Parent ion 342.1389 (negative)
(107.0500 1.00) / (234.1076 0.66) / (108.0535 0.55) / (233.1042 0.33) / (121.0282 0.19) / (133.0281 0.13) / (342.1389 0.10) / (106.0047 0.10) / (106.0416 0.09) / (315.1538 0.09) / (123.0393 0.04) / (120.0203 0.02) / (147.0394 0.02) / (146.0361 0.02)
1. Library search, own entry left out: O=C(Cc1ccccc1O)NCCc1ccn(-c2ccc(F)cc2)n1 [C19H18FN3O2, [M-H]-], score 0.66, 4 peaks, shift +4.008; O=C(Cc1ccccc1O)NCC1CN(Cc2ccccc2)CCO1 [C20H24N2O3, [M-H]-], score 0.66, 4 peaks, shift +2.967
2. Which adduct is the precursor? [M+Cl]-
3. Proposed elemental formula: C16H22FN3O2
4. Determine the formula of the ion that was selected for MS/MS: C16H22ClFN3O2-
5. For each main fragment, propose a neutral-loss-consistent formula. 107.0500 C7H7O-, 106.0416 C5H4N3-
6. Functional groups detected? tertiary amine; urea; benzene ring; pyrrolidine; aryl fluoride
7. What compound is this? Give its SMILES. c1ccc(NC(=O)NC2CCN(C3CCOCC3)C2)c(F)c1
8. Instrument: Orbitrap ID-X, MSn scans merged into one pseudo-MS2
9. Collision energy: merged NCE 15/20/40/60
